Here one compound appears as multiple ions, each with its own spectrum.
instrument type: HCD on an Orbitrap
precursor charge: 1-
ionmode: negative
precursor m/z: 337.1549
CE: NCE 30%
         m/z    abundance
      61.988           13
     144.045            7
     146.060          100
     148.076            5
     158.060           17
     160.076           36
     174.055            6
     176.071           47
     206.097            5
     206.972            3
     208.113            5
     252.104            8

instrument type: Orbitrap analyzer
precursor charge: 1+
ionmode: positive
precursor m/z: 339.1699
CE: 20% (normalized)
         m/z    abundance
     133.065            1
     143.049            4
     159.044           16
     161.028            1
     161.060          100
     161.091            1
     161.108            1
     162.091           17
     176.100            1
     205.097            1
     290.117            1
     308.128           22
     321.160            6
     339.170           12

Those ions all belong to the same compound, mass 338.1622 from 337.1549 as [M-H]-; 338.1626 from 339.1699 as [M+H]+.
1. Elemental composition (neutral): C20H22N2O3
2. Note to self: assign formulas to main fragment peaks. from the [M-H]- precursor, 176.071 C10H10NO2-, 160.076 C10H10NO-, 158.060 C10H8NO-, 146.060 C9H8NO-, 144.045 C9H6NO-
3. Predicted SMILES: C(Cc1cccc(C(=O)NC)c1)NC(=O)c1cccc2c1CCOC2
